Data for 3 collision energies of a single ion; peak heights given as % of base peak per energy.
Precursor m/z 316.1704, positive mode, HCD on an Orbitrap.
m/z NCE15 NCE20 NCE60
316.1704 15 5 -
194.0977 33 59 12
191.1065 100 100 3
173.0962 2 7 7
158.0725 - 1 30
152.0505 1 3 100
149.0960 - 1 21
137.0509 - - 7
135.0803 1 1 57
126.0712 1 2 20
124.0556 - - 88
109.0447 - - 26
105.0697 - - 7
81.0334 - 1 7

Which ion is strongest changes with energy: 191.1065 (C12H15O2+) at the low end, 152.0505 (C8H7FNO+) at the high end.
Q: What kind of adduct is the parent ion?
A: [M+H]+
Q: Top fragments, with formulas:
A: 194.0977 C11H13FNO+; 191.1065 C12H15O2+; 158.0725 C11H10O+; 152.0505 C8H7FNO+; 149.0960 C10H13O+; 135.0803 C9H11O+; 126.0712 C7H9FN+; 124.0556 C7H7FN+
Q: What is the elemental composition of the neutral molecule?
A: C19H22FNO2
Q: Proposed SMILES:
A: COc1ccc(CCCC(=O)Nc2cccc(F)c2C)c(C)c1
